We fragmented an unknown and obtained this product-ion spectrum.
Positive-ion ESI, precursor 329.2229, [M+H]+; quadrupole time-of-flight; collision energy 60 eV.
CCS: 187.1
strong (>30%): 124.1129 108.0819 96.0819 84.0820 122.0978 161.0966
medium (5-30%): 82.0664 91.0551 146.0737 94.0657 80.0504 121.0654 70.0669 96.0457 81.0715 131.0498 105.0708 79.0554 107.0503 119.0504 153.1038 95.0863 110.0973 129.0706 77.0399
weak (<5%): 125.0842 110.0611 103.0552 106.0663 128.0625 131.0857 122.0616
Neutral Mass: 328.2151
Precursor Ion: C20H29N2O2+
Formula: C20H28N2O2
Groups: amide, tertiary amine, benzene ring, piperidine
Name: N-(1-cyclopropylpiperidin-4-yl)-2-(5,6,7,8-tetrahydronaphthalen-1-yloxy)acetamide
Smiles: O=C(COc1cccc2c1CCCC2)NC1CCN(C2CC2)CC1
